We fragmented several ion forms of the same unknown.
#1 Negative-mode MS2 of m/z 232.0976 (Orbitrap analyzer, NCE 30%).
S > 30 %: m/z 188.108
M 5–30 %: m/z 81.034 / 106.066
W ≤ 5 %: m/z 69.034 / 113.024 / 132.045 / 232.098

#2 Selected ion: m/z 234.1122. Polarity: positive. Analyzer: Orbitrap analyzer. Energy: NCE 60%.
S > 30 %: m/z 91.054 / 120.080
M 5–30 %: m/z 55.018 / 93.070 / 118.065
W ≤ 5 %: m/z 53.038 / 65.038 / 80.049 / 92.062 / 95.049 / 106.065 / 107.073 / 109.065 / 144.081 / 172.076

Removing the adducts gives 233.1049 from 232.0976 as [M-H]-, 233.1049 from 234.1122 as [M+H]+.
FORMULA	C13H15NO3
FRAGMENTS	from the [M-H]- precursor, 188.108 C12H14NO-; 106.066 C7H8N-; 81.034 C5H5O-
SMILES	C1CC(C(=O)O)CN(c2ccccc2C)C1=O
